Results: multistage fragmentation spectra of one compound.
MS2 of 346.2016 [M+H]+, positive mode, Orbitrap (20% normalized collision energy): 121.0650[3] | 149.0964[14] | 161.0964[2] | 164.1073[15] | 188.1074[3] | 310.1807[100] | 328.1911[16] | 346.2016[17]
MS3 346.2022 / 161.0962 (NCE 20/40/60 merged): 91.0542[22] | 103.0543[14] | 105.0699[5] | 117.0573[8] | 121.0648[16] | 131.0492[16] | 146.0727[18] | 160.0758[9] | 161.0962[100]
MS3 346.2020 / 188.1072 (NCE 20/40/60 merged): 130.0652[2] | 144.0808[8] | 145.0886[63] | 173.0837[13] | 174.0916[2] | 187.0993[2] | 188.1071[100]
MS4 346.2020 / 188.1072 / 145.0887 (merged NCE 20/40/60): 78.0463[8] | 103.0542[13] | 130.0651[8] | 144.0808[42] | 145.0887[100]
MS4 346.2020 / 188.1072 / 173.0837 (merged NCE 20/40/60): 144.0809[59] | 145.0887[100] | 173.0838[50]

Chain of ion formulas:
C20H28NO4+, minus C9H15NO3 gives C11H13O+
C20H28NO4+, minus C8H14O3 gives C12H14NO+, minus C2H3O gives C10H11N+
C20H28NO4+, minus C8H14O3 gives C12H14NO+, minus CH3 gives C11H11NO+
Molecular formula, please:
C20H27NO4
Tentative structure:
COc1ccc(C(O)C(C)NC(C)C(O)c2ccc(OC)cc2)cc1
